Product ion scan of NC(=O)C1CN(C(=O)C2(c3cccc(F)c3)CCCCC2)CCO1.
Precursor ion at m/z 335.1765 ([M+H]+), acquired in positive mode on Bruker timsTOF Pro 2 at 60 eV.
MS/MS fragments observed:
135.0612 <89> <C9H8F+>
115.0548 <32>
109.0455 <1000> <C7H6F+>
86.0607 <76> <C4H8NO+>
83.0298 <50>
81.0707 <33> <C6H9+>
CCS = 171.8
